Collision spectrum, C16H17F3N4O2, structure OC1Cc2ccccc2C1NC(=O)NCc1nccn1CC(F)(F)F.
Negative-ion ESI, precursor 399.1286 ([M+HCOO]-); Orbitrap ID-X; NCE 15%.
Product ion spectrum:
[44.9982, 17],[136.0520, 31] (C6H6N3O-),[138.0477, 24] (C6H5FN3-),[156.0459, 60] (C10H6NO-),[174.0564, 100] (C10H8NO2-),[293.1049, 72] (C16H13N4O2-),[313.1112, 7],[333.1174, 7] (C16H15F2N4O2-),[353.1235, 9] (C16H16F3N4O2-)
